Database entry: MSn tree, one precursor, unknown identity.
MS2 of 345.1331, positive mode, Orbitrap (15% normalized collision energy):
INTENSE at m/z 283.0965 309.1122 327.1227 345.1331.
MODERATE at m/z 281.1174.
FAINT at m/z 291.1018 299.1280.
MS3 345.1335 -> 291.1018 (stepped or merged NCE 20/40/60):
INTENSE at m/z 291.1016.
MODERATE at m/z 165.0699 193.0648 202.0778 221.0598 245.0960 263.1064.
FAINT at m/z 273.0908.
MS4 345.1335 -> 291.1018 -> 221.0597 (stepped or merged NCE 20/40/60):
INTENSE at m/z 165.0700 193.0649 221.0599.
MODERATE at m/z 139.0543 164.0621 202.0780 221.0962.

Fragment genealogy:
C19H21O6+ -(H6O3)-> C19H15O3+ -(C4H6O)-> C15H9O2+
Q: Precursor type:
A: [M+H]+
Q: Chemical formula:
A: C19H20O6
Q: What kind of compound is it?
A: Benzenoids / Tetralins
Q: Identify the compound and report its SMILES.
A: CC1CC(=O)C2=C(C1)CC(O)C1(O)C2C(=O)c2cccc(O)c2C1O
Q: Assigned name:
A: Elmycin A
